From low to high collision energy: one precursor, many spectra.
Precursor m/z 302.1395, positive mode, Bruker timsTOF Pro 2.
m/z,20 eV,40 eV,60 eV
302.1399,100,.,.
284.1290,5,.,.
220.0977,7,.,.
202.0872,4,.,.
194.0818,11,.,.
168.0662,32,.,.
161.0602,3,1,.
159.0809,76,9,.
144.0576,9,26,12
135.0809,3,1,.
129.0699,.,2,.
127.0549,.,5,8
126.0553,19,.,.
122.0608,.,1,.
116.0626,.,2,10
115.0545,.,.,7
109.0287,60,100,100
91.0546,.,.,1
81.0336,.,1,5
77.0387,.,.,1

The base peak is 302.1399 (C17H20NO4+) when the collision energy is low and 109.0287 (C6H5O2+) when it is high.
Precursor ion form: [M+H]+. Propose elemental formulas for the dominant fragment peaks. 194.0818 C10H12NO3+, 168.0662 C8H10NO3+, 159.0809 C11H11O+, 144.0576 C10H8O+, 126.0553 C6H8NO2+, 109.0287 C6H5O2+. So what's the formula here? C17H19NO4. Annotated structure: C(=O)(c1occc1C)N1CC(O)CC1c1cccc(OC)c1.
